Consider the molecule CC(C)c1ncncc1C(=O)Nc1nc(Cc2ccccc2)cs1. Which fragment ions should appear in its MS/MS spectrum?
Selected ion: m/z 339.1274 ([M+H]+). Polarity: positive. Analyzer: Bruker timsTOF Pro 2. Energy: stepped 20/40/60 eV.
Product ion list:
<peaks>
191.0648,100 C10H11N2S+
339.1280,59 C18H19N4OS+
113.0173,53 C4H5N2S+
149.0716,42 C8H9N2O+
131.0608,13 C8H7N2+
121.0766,9 C7H9N2+
94.0656,8
91.0548,8 C7H7+
104.0498,6 C7H6N+
322.1016,5 C18H16N3OS+
77.0396,3 C6H5+
86.0067,3 C3H4NS+
</peaks>
